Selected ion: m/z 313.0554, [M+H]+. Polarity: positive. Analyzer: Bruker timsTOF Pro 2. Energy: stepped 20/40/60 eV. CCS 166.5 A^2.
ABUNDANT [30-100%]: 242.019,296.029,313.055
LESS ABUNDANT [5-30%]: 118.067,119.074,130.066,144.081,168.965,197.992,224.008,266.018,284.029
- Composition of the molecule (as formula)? C13H17BrN2O2
- Identify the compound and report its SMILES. NCCC(=O)N1CCOC(c2ccccc2Br)C1
